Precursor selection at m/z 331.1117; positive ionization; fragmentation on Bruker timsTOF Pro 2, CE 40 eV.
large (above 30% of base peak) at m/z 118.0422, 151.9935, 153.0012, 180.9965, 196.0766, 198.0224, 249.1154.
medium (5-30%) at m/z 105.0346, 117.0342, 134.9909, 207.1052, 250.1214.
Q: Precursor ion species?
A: [M+H]+
Q: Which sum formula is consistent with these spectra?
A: C17H18N2O3S
Q: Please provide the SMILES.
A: Cc1ccc(S(N)(=O)=O)c(C(=O)N2CCc3c(C)cccc32)c1
